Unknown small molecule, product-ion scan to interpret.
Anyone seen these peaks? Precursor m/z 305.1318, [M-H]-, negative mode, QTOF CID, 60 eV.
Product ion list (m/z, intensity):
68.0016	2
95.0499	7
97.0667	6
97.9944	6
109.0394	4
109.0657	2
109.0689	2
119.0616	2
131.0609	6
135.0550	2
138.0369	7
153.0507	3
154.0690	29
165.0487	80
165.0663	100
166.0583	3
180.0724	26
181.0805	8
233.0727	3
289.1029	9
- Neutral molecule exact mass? 306.1402
- Report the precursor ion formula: C16H21N2O2S-
- List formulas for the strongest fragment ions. 289.1029 C15H17N2O2S-, 181.0805 C9H13N2S-, 180.0724 C9H12N2S-, 165.0487 C8H9N2S-, 154.0690 C8H12NS-, 138.0369 C7H8NS-, 97.0667 C6H9O-, 95.0499 C6H7O-
- Label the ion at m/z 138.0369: C7H8NS-
- Neutral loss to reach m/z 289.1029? CH4
- Determine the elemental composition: C16H22N2O2S
- Sum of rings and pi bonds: 7
- Please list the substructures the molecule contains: amide; thiazole
- Compound: rac-(2R,3S)-N-(4,4-dimethyl-4,5,6,7-tetrahydro-1,3-benzothiazol-2-yl)-2-ethenyloxolane-3-carboxamide
- SMILES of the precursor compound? C=CC1OCCC1C(=O)Nc1nc2c(s1)CCCC2(C)C
